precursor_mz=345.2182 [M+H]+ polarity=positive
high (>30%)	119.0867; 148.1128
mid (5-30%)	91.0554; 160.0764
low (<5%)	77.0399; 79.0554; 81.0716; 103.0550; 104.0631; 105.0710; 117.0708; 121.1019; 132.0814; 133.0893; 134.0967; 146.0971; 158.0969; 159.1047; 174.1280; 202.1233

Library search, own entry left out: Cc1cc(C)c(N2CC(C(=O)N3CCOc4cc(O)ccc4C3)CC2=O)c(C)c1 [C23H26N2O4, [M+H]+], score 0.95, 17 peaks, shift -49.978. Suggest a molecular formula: C20H28N2O3. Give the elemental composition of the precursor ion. C20H29N2O3+. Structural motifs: amide, lactam, benzene ring. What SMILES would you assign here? N1(c2c(C)cc(C)cc2C)CC(C(=O)NC2(C)CCOCC2)CC1=O. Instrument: Bruker timsTOF Pro 2. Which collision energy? 60 eV. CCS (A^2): 189.5.
